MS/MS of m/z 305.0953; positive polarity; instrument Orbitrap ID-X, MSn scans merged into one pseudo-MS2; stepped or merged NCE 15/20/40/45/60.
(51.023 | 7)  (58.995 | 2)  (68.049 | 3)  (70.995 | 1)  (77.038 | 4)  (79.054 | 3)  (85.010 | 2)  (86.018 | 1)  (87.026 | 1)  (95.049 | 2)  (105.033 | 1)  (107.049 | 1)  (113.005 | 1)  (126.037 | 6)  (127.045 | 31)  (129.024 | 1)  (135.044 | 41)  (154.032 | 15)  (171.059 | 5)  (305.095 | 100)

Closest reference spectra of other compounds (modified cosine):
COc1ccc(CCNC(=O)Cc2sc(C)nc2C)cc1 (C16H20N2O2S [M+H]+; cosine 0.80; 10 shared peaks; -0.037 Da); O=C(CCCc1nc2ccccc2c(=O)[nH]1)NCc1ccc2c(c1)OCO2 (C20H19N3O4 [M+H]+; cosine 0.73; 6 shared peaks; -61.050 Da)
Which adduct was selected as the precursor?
[M+H]+
Top-ranked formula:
C15H16N2O3S
Any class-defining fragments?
135.044 = methylenedioxybenzyl or methoxybenzoyl; 77.038 = phenyl
Annotated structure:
Cc1nc(C)c(CC(=O)NCc2ccc3c(c2)OCO3)s1
